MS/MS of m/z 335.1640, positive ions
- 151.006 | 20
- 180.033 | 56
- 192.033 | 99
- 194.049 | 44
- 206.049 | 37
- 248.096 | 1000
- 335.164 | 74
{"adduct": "[M+H]+", "neutral_mass": "334.1560", "candidate_formulas": "C14H23F5O3 (0.0 ppm), C17H23ClN4O (+2.0 ppm), C15H27FN2OS2 (+5.5 ppm), C18H26N2S2 (+8.9 ppm), C17H28F2S2 (-10.0 ppm); 45 CHNOPSFCl formulas within 10 ppm", "formula": "C17H23ClN4O", "fragments": "248.096 C13H15ClN3+; 192.033 C9H7ClN3+; 180.033 C8H7ClN3+", "smiles": "C1CCCC(CN2CCOCC2)N1c1nc(C)c(C#N)cc1Cl", "instrument": "Bruker timsTOF Pro 2", "collision_energy": "stepped 20/40/60 eV", "ccs": "177.2"}
